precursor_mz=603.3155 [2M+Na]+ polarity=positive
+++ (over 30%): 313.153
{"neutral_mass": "290.1630", "formula": "C16H22N2O3", "fragments": "313.153 C16H22N2NaO3+", "instrument": "Bruker timsTOF Pro 2", "collision_energy": "stepped 20/40/60 eV", "ccs": "237.5"}
